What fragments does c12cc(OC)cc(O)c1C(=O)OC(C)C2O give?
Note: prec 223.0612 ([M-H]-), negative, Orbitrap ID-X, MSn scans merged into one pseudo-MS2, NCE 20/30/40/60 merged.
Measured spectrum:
mass/charge,RA
65.0031,3
108.0216,13
120.0216,85
135.0087,3
136.0165,9
164.0114,100
179.0347,80
223.0603,26
